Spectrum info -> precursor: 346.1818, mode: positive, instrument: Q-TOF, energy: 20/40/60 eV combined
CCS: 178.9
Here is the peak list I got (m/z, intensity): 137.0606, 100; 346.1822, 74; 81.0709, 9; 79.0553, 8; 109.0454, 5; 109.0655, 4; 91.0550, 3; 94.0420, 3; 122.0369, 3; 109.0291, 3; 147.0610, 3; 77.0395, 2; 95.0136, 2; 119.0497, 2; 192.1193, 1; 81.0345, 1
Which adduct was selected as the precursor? [M+H]+
PRECURSOR_FORMULA: C20H25FNO3+
Peak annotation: 109.0454 C7H6F+, 81.0709 C6H9+
What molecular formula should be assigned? C20H24FNO3
RDBE: 9
Substructures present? amide, alcohol, benzene ring, pyrrolidine, furan, aryl fluoride
Proper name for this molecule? {3-[(4-fluorophenyl)methyl]-1-[2-(propan-2-yl)furan-3-carbonyl]pyrrolidin-3-yl}methanol
2D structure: CC(C)c1occc1C(=O)N1CCC(CO)(Cc2ccc(F)cc2)C1
